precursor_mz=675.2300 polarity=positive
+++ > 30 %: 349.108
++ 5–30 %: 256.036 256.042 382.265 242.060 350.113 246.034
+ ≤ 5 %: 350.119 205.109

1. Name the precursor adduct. [2M+Na]+
2. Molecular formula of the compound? C17H18N4OS
3. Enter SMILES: CCn1cc(-c2csc(CN(C)C(=O)c3ccccc3)n2)cn1
4. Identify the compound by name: N-{[4-(1-ethyl-1H-pyrazol-4-yl)-1,3-thiazol-2-yl]methyl}-N-methylbenzamide
5. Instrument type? Bruker timsTOF Pro 2
6. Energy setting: 60 eV
7. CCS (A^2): 247.5
